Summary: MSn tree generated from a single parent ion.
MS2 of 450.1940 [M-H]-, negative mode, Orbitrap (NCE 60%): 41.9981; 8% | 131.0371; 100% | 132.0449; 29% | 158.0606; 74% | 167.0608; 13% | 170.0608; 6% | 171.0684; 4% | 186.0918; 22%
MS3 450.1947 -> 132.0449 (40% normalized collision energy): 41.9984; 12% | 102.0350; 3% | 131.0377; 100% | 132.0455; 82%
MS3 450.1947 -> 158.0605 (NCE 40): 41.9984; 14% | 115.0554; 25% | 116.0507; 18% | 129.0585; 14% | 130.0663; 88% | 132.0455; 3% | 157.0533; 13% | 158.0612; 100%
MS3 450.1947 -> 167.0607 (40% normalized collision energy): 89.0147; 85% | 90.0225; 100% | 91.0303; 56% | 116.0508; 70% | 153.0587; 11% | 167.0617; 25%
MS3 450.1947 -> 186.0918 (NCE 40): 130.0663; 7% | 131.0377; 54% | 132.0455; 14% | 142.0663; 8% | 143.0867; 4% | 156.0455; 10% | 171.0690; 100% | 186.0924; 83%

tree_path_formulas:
C27H24N5O2- -(C19H18N4O)-> C8H6NO-
C27H24N5O2- -(C17H16N4O)-> C10H8NO-
C27H24N5O2- -(C16H17N3O2)-> C11H7N2-
C27H24N5O2- -(C15H12N4O)-> C12H12NO-
Q: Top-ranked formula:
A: C27H25N5O2
Q: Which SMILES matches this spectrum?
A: c1cc2c(C)nn(-c3ccccc3)c2nc1C(=O)N1CCC(C2C(=O)Nc3ccccc32)CC1
